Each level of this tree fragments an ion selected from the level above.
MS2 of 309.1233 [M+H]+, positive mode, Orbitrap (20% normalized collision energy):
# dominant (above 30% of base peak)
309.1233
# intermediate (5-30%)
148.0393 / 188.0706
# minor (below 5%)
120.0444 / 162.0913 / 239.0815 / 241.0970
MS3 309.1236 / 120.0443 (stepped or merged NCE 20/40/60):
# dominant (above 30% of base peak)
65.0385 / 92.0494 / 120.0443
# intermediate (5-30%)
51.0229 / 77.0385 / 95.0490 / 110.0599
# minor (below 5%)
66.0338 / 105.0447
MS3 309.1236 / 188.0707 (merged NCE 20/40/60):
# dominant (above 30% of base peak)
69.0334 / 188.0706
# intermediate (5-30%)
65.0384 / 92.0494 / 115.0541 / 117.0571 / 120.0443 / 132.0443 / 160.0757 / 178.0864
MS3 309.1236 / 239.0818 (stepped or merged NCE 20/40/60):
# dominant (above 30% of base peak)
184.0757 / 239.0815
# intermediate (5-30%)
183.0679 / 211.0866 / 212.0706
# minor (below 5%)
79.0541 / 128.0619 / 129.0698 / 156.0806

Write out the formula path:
C18H17N2O3+, minus C11H11NO2 gives C7H6NO+
C18H17N2O3+, minus C7H7NO gives C11H10NO2+
C18H17N2O3+, minus C4H6O gives C14H11N2O2+
Formula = C18H16N2O3
Smiles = Cc1ccc2c(c1)NC(=O)c1cc(NC(=O)C3CC3)ccc1O2
